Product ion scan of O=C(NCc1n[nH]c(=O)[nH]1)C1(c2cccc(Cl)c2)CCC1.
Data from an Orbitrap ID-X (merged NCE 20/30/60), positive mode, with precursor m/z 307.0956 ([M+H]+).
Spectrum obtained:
	102.0461	2
	115.0540	3
	115.0613	4
	125.0150	20
	128.0618	4
	129.0696	21
	130.0775	46
	137.0151	14
	165.0466	100
	289.0852	4
	307.0956	9
